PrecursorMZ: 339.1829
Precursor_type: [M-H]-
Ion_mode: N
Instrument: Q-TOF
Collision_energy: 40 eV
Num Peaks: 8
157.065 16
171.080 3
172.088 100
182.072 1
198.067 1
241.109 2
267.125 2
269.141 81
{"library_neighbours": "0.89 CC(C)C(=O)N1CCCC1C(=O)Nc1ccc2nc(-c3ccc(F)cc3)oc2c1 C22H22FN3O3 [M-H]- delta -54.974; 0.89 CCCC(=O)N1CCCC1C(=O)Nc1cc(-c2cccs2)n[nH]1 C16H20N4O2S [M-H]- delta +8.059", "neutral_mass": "340.1899", "candidate_formulas": "C10H26FN8O2P (+0.4 ppm), C19H24N4O2 (+0.7 ppm), C19H29FO2S (+8.7 ppm); 37 CHNOPSFCl formulas within 10 ppm", "formula": "C19H24N4O2", "groups": "amide; benzene ring; pyrrolidine; imidazole", "smiles": "CCCC(=O)N1CCCC1C(=O)Nc1ccc(-c2ncc(C)[nH]2)cc1"}
